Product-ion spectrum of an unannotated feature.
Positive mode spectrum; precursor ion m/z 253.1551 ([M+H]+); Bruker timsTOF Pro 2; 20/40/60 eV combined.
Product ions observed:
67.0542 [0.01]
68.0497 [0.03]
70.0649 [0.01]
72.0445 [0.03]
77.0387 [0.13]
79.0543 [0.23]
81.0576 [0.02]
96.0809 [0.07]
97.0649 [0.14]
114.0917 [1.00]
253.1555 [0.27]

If [M+H]+ is correct, the neutral compound is 253.1551 - 1.0073 = 252.1478 Da.
Mass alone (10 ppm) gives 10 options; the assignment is C13H20N2O3, error +1.7 ppm, RDBE 5.
Taking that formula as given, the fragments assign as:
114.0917 C6H12NO+, loss of C7H9NO2
97.0649 C6H9O+, loss of C7H12N2O2
96.0809 C6H10N+, loss of C7H11NO3
79.0543 C6H7+, loss of C7H14N2O3
77.0387 C6H5+, loss of C7H16N2O3
68.0497 C4H6N+, loss of C9H15NO3
So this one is 1,3-bis({7-oxabicyclo[2.2.1]heptan-2-yl})urea, C13H20N2O3, with SMILES O=C(NC1CC2CCC1O2)NC1CC2CCC1O2.
Alternative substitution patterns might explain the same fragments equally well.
